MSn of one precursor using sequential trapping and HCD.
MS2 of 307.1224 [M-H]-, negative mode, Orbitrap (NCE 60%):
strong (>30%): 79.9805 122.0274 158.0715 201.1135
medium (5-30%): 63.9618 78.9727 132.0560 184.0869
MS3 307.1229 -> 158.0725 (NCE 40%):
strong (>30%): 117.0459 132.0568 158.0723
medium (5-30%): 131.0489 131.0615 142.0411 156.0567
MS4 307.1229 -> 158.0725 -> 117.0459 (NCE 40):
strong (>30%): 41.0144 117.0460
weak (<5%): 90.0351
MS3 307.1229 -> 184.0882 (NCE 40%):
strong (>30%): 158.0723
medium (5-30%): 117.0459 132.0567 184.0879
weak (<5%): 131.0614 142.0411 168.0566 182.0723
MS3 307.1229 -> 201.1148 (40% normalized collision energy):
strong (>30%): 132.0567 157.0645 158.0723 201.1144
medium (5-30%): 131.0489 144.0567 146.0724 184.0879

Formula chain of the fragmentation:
C14H19N4O2S- -(C5H11NO2S)-> C9H8N3- -(C2H3N)-> C7H5N2-
C14H19N4O2S- -(C3H9NO2S)-> C11H10N3-
C14H19N4O2S- -(C3H6O2S)-> C11H13N4-
formula	C14H20N4O2S
smiles	CCCS(=O)(=O)N1CCN(c2nc3ccccc3[nH]2)CC1
